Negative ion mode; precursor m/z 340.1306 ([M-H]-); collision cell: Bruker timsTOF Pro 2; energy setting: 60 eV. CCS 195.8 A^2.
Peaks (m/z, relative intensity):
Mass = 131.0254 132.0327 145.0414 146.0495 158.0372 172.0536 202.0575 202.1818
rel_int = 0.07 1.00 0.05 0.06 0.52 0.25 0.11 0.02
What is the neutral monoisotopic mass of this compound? 341.1376
Elemental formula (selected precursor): C18H18N3O4-
What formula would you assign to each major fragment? 172.0536 C9H6N3O-, 158.0372 C8H4N3O-, 132.0327 C7H4N2O-
Which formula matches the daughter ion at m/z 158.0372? C8H4N3O-
Which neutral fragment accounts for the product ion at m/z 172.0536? C9H12O3
Proposed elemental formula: C18H19N3O4
How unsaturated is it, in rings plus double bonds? 11
Groups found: amide, benzene ring, morpholine, furan, imidazole
Inferred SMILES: CCc1ccc(C2COCCN2C(=O)c2ccc3[nH]c(=O)[nH]c3c2)o1
